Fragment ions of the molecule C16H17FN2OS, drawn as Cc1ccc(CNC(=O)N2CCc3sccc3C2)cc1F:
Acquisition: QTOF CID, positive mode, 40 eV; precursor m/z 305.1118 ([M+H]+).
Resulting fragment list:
111.0267 Th / 1.00 <C6H7S+>; 123.0610 Th / 0.47 <C8H8F+>; 77.0386 Th / 0.07 <C6H5+>; 148.0222 Th / 0.05; 123.0267 Th / 0.04 <C7H7S+>;
166.0330 Th / 0.04 <C8H8NOS+>; 103.0543 Th / 0.04 <C8H7+>
Collision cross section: 172.9
